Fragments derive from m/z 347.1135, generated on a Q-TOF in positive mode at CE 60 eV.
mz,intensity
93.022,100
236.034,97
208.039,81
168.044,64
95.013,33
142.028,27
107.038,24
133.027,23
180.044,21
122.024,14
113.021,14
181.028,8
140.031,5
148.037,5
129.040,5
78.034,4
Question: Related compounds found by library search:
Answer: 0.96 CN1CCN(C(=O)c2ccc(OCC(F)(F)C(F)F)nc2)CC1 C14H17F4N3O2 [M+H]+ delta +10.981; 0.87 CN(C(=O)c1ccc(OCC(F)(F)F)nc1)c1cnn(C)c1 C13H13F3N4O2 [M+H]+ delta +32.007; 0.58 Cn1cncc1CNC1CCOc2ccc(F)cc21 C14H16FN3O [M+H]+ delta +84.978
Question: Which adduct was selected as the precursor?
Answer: [M+H]+
Question: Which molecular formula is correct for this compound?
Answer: C14H14F4N4O2
Question: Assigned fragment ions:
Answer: 236.034 C9H6F4NO2+; 133.027 C3H5F4O+; 122.024 C6H4NO2+; 113.021 C3H4F3O+
Question: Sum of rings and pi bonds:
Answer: 8
Question: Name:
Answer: N-(1-ethyl-1H-pyrazol-4-yl)-6-(2,2,3,3-tetrafluoropropoxy)pyridine-3-carboxamide
Question: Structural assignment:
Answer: CCn1cc(NC(=O)c2ccc(OCC(F)(F)C(F)F)nc2)cn1
